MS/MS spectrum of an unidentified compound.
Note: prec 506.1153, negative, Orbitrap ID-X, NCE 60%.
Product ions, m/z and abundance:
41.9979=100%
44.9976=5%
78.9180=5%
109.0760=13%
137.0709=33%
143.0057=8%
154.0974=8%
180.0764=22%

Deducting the [M+HCOO]- adduct from the precursor gives 506.1153 - 44.9982 = 461.1171 Da.
Only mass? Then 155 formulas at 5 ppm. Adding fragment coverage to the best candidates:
C18H14F3N9O3 -0.2 ppm, 97%
C14H19F4N5O8 +0.3 ppm, 97%
C16H16F5N9S +0.3 ppm, 97%
C17H22Cl2F5N5 -0.3 ppm, 97%
C19H25ClFN3O5S -3.6 ppm, 97%
Fragment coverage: C19H25ClFN3O5S equals C18H14F3N9O3. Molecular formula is C19H25ClFN3O5S (-3.6 ppm, RDBE 8).
Explained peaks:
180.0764 C8H10N3O2-, loss of C12H16ClFO5S
154.0974 C7H12N3O-, loss of C13H14ClFO6S
137.0709 C7H9N2O-, loss of C13H17ClFNO6S
109.0760 C6H9N2-, loss of C14H17ClFNO7S
44.9976 CHO2-, loss of C19H25ClFN3O5S
41.9979 CNO-, loss of C19H26ClFN2O6S; cyanate
Substructure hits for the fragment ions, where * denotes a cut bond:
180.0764 *C(=O)NC(c1nnc(*)o1)C(C)CC
154.0974 *NC(c1nnc(*)o1)C(C)CC
137.0709 *c1nnc(C(*)C(C)CC)o1
Identified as C(=O)(NC(c1nnc(S(=O)(=O)Cc2c(F)cccc2Cl)o1)C(C)CC)OC(C)(C)C (molecular formula C19H25ClFN3O5S).
Any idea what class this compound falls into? Halobenzenes
